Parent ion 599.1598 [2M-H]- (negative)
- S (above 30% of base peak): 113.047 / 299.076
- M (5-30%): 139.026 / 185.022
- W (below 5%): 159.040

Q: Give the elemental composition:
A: C12H11F3N4O2
Q: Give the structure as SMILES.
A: O=C(Cc1ccc(C(F)(F)F)cc1)NCc1n[nH]c(=O)[nH]1
Q: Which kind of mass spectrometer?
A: Bruker timsTOF Pro 2
Q: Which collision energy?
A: 40 eV
Q: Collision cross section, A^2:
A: 224.7
